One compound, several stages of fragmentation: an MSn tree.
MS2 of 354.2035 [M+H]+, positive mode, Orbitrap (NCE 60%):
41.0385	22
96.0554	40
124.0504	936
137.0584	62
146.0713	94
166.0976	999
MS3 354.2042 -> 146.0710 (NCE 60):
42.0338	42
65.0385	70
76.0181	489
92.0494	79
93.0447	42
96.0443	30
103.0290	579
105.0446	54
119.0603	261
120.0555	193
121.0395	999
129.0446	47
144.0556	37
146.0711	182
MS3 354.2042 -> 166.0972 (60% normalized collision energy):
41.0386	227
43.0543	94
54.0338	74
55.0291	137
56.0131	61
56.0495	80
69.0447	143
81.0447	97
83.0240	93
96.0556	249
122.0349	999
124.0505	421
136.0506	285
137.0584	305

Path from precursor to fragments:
C18H24N7O+ -(C10H16N4O)-> C8H8N3+
C18H24N7O+ -(C10H12N4)-> C8H12N3O+
{"formula": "C18H23N7O", "smiles": "CCCc1cc(NC(=O)N2CCN(c3ccc(C#N)cn3)CC2)n(C)n1"}
